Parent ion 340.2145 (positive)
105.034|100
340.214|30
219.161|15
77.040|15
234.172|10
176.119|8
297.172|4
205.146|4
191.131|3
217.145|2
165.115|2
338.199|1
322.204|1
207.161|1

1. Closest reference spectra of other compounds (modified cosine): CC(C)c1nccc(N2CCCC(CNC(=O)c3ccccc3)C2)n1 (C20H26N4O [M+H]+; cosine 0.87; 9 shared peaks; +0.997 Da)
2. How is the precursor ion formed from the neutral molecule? [M+H]+
3. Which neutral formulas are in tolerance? C16H34FNOS2 (+1.9 ppm), C19H25N5O (+3.9 ppm), C19H33NS2 (+5.3 ppm), C11H29N7O3S (+5.8 ppm), C16H29N5OS (-6.1 ppm); 20 CHNOPSFCl formulas within 10 ppm
4. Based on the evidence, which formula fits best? C19H25N5O
5. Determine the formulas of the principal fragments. 234.172 C12H20N5+; 219.161 C12H19N4+; 176.119 C10H14N3+; 105.034 C7H5O+; 77.040 C6H5+
6. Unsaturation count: 10
7. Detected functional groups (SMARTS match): amide; secondary amine; benzene ring; piperidine; piperazine; pyrazole
8. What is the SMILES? [nH]1nc(C2CCCN(C(=O)c3ccccc3)C2)cc1N1CCNCC1
9. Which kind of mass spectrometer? Bruker timsTOF Pro 2
10. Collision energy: 40 eV
